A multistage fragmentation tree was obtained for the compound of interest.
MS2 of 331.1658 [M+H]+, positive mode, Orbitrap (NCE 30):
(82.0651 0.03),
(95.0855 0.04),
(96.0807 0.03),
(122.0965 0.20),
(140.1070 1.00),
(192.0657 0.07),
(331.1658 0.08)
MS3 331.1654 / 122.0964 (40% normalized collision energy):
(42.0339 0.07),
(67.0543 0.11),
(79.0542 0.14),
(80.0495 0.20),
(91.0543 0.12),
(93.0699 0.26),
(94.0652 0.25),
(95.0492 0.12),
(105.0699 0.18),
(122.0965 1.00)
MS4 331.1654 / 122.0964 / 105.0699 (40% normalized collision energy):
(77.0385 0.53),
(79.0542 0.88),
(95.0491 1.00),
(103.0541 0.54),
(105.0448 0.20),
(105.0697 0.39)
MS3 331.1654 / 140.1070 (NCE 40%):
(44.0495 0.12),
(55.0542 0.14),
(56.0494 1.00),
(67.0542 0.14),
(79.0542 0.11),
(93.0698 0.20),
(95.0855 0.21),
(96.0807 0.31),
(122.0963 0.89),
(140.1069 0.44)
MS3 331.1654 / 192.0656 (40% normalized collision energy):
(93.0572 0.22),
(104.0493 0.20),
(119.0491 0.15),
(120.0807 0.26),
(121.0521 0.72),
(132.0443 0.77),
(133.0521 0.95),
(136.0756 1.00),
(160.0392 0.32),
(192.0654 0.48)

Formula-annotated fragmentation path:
C18H23N2O4+, minus C10H11NO4 gives C8H12N+, minus H3N gives C8H9+
C18H23N2O4+, minus C10H9NO3 gives C8H14NO+
C18H23N2O4+, minus C8H13NO gives C10H10NO3+
{"formula": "C18H22N2O4", "smiles": "COC(=O)c1cc2cc(NC(=O)CCC3CCNCC3)ccc2o1"}
